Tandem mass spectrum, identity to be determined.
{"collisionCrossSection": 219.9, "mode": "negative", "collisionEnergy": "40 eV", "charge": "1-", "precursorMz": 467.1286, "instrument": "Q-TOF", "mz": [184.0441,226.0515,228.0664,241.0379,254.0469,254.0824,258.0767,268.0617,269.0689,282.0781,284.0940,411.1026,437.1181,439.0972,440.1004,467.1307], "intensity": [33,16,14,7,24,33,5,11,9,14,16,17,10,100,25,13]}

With [M-H]- as the ion type, we get M = 467.1286 + 1.0073 = 468.1359.
Mass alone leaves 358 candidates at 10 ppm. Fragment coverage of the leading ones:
C13H20F3N10O4P 0.0 ppm, 100%
C23H30FO3PS2 +0.2 ppm, 100%
C24H30ClFO2S2 -0.2 ppm, 100%
C22H18F2N6O4 +0.2 ppm, 100%
C24H24N2O6S +0.8 ppm, 100%
Fragment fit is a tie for C24H24N2O6S and C22H18F2N6O4. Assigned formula C24H24N2O6S (+0.8 ppm, RDBE 14).
Fragments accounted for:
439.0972 C22H19N2O6S-, loss of ethylene (C2H4)
411.1026 C21H19N2O5S-, loss of C3H4O
254.0824 C15H12NO3-, loss of C9H11NO3S
254.0469 C14H8NO4-, loss of C10H15NO2S
184.0441 C8H10NO2S-, loss of C16H13NO4
Cleavage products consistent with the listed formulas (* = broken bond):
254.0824 *c1ccc(C(=O)Nc2ccc3c(c2)OCCO3)cc1*
184.0441 *S(=O)(=O)N(C)Cc1ccccc1
Assigned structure COc1ccc(C(=O)Nc2ccc3c(c2)OCCO3)cc1S(=O)(=O)N(C)Cc1ccccc1; molecular formula C24H24N2O6S.
